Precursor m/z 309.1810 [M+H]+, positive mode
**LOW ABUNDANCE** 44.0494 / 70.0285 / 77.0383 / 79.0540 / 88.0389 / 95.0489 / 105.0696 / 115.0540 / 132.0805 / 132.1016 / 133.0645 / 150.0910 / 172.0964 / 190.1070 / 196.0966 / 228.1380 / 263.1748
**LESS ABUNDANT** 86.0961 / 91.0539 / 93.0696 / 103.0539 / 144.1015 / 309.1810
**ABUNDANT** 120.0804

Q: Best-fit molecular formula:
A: C16H24N2O4
Q: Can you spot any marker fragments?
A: 91.0539 = benzyl/tropylium; 86.0961 = leucine/isoleucine immonium
Q: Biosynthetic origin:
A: Amino acids and Peptides / Small peptides
Q: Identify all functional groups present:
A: carboxylic acid; amide; alcohol; primary amine; benzene ring
Q: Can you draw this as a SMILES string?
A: CC(C)CC(NC(=O)C(O)C(N)Cc1ccccc1)C(=O)O
Q: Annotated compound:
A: Bestatin
Q: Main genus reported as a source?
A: Streptomyces
Q: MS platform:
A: Orbitrap ID-X
Q: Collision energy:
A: merged NCE 20/30/60
